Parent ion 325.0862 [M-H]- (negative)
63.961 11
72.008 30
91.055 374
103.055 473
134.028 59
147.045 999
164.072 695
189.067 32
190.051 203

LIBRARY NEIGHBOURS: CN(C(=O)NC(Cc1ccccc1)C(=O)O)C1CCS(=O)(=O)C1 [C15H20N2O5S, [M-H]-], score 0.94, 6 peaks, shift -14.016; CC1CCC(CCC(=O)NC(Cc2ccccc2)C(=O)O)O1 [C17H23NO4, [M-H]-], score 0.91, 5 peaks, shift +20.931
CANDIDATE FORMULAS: C14H18N2O5S (-0.5 ppm), C12H20FO7P (+1.3 ppm), C15H11FN6O2 (+2.2 ppm), C13H16FN4O3P (-2.8 ppm), C12H15FN6O2S (-8.1 ppm); 78 CHNOPSFCl formulas within 10 ppm
FORMULA: C14H18N2O5S
SMILES: S1(=O)(=O)CCN(C(=O)NC(Cc2ccccc2)C(=O)O)CC1
INSTRUMENT: Bruker timsTOF Pro 2
COLLISION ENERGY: 40 eV
CCS: 181.9
